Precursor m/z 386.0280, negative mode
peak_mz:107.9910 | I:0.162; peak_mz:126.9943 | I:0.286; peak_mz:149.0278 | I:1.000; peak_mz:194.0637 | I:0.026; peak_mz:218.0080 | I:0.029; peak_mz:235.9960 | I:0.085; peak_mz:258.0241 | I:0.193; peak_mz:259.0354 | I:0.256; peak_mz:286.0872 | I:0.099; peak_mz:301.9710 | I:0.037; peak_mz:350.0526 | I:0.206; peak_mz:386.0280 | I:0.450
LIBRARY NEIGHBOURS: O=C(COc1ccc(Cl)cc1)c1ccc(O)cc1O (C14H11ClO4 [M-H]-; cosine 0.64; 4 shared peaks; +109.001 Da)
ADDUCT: [M-H]-
FORMULA: C16H18ClNO4S2
SMILES: O=S(=O)(Cc1csc(COc2ccc(Cl)cc2)n1)CC1CCOC1
INSTRUMENT: Bruker timsTOF Pro 2
COLLISION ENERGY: 20 eV
CCS: 190.2
